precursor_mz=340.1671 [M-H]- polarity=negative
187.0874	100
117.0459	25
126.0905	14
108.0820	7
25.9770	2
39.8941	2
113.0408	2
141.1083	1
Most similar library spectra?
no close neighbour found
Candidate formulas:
C12H23N9OS (-0.7 ppm), C19H23N3O3 (+1.3 ppm), C9H21F2N9O3 (+2.4 ppm), C14H32ClN3S2 (+5.2 ppm), C13H25F2N3O5 (-5.4 ppm); 42 CHNOPSFCl formulas within 10 ppm
Which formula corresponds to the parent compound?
C19H23N3O3
Top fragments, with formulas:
187.0874 C11H11N2O-; 126.0905 C7H12NO-; 108.0820 C7H10N-
Chemical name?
N-[3-(4,5-dimethyl-1,3-oxazol-2-yl)phenyl]-1-methyl-2-oxoazepane-3-carboxamide
Write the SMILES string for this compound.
Cc1nc(-c2cccc(NC(=O)C3CCCCN(C)C3=O)c2)oc1C
Which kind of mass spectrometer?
Bruker timsTOF Pro 2
Collision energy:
40 eV
Collision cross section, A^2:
194.1
